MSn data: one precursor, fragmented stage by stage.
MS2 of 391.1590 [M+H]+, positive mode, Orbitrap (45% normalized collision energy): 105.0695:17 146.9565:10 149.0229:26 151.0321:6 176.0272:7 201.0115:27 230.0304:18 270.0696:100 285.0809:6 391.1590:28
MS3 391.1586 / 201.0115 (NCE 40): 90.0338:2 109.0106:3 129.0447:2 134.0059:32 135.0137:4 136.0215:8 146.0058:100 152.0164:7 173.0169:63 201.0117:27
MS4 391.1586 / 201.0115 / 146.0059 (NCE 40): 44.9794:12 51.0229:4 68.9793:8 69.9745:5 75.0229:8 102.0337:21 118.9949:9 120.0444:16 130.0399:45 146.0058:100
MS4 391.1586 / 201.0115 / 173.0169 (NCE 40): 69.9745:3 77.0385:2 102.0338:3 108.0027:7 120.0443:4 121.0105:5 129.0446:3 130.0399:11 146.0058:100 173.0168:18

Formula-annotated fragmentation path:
C22H23N4OS+, minus C12H18N2 gives C10H5N2OS+, minus C2HNO gives C8H4NS+
C22H23N4OS+, minus C12H18N2 gives C10H5N2OS+, minus CO gives C9H5N2S+
formula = C22H22N4OS
smiles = CCCc1[nH]n(-c2nc3ccccc3s2)c(=O)c1C=NCCc1ccccc1
